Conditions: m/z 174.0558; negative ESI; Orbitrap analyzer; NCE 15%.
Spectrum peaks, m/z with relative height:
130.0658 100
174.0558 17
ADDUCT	[M-H]-
CANDIDATE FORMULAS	C10H9NO2 (-1.4 ppm), C5H10ClN5 (+3.4 ppm)
FORMULA	C10H9NO2
FRAGMENTS	130.0658 C9H8N-
GROUPS	carboxylic acid; nitrile; benzene ring
NAME	3-cyano-4-ethylbenzoic acid
SMILES	C(#N)c1cc(C(=O)O)ccc1CC
